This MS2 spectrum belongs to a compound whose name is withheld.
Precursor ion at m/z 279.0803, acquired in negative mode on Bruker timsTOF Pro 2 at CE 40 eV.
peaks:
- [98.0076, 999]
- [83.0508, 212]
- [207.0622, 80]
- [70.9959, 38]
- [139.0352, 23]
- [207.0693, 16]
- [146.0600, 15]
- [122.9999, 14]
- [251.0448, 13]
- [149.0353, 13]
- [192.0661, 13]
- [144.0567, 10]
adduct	[M-H]-
formula	C13H16N2O3S
smiles	Cc1csc(C2(NC(=O)C3CC3C(=O)O)CCC2)n1
